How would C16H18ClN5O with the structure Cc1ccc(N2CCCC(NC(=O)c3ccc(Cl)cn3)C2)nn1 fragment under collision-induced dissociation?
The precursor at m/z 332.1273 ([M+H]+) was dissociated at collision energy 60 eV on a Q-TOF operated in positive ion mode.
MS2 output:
148.0875|100 (C8H10N3+)
122.0718|78 (C6H8N3+)
111.9954|62 (C5H3ClN+)
134.0720|45 (C7H8N3+)
176.1189|38 (C10H14N3+)
95.0610|29 (C5H7N2+)
93.0452|23 (C5H5N2+)
110.0719|18 (C5H8N3+)
107.0608|18 (C6H7N2+)
121.0765|16 (C7H9N2+)
106.0533|12 (C6H6N2+)
133.0654|10
147.0797|10
80.0503|10 (C5H6N+)
94.0527|9 (C5H6N2+)
94.0656|7 (C6H8N+)
146.0720|7 (C8H8N3+)
76.0193|6 (C5H2N+)
120.0685|6 (C7H8N2+)
CCS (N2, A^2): 177.0
